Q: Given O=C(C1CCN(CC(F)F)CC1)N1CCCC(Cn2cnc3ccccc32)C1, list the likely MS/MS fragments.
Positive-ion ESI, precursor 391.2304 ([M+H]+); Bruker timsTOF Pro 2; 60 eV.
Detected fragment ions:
{"data": [[91.0548,4],[92.0306,13,"C3H4F2N+"],[92.0497,3,"C6H6N+"],[93.0575,9],[94.0467,11,"C3H6F2N+"],[98.0966,7,"C6H12N+"],[100.0560,3,"C5H7FN+"],[107.0730,8],[111.0685,3],[118.0656,15,"C8H8N+"],[119.0628,6],[120.0624,32,"C5H8F2N+"],[132.0631,6,"C6H8F2N+"],[133.0745,9,"C8H9N2+"],[138.0716,13,"C8H9FN+"],[146.0777,8,"C7H10F2N+"],[148.0570,9,"C6H8F2NO+"],[148.0936,100,"C7H12F2N+"],[158.0781,40,"C8H10F2N+"],[176.0884,67,"C8H12F2NO+"]]}
